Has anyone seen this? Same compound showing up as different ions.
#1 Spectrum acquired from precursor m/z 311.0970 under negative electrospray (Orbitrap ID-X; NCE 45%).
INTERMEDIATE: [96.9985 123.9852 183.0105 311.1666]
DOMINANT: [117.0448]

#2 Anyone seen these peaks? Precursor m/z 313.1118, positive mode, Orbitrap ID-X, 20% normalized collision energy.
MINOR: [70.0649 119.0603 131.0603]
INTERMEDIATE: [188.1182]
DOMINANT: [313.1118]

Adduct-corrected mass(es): 312.1043 from 311.0970 as [M-H]-; 312.1045 from 313.1118 as [M+H]+.
Based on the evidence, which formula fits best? C16H16N4OS. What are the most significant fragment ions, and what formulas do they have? from the [M+H]+ precursor, 188.1182 C11H14N3+; 131.0603 C8H7N2+; 119.0603 C7H7N2+; 70.0649 C4H8N+. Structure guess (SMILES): c1ccc(NC(=O)N(Cc2cnc3ccccn23)C2CC2)s1.
